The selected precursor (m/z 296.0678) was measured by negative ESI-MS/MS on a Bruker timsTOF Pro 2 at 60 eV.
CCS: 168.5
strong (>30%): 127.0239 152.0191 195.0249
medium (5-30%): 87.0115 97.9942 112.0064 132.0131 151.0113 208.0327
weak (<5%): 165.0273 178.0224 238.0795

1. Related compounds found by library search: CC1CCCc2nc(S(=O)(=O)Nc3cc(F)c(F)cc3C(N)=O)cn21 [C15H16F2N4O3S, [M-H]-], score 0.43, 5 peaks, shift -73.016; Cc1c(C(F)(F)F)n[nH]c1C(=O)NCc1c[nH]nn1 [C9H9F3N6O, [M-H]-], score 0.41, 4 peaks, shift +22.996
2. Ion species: [M-H]-
3. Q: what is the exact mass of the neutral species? 297.0747
4. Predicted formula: C13H13F2N3OS
5. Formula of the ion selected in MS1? C13H12F2N3OS-
6. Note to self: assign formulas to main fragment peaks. 151.0113 C7HF2N2-, 97.9942 C3H2N2S-
7. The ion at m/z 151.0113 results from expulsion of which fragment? C6H11NOS
8. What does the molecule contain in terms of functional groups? amide, aniline nitrogen, benzene ring, thiazole, aryl fluoride
9. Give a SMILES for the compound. CCCNc1c(F)cc(C(=O)Nc2nccs2)cc1F
